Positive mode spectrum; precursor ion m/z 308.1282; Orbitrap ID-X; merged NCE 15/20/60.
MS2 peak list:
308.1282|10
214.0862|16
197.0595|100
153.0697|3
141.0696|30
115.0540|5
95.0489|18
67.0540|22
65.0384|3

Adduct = [M+H]+
Formula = C19H17NO3
Smiles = O=C(NCCc1ccoc1)c1ccc(Oc2ccccc2)cc1
